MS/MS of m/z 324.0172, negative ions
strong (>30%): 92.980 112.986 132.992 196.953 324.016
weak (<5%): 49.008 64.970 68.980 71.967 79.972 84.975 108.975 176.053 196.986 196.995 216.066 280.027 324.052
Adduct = [M-H]-
Candidate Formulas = C10H8F4N3O3P (+1.6 ppm), C8H18Cl2FN3OS2 (-2.3 ppm), C11H13F2NO4S2 (-2.9 ppm), C9H13ClF4NO3P (-4.0 ppm); 44 CHNOPSFCl formulas within 5 ppm
Formula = C11H13F2NO4S2
Smiles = O=C(O)C1CCCCN1S(=O)(=O)c1cscc1C(F)F
Instrument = Orbitrap ID-X
Collision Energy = stepped or merged NCE 20/30/60
